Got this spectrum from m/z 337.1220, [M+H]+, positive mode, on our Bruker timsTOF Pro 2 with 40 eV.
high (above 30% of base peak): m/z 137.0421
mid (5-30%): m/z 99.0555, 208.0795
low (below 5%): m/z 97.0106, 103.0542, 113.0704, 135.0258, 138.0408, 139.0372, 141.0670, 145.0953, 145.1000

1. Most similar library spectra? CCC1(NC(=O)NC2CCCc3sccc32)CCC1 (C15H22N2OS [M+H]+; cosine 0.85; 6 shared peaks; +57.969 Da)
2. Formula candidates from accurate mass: C16H20N2O4S (+1.0 ppm), C10H23Cl2FN4O3 (+4.8 ppm), C16H17FN2O5 (+7.7 ppm); 75 CHNOPSFCl formulas within 10 ppm
3. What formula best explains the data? C16H20N2O4S
4. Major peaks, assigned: 208.0795 C11H14NOS+, 141.0670 C6H9N2O2+, 139.0372 C7H7O3+, 137.0421 C8H9S+, 99.0555 C4H7N2O+
5. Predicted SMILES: COC(=O)CC1C(=O)NCCN1C(=O)C1CCCc2sccc21
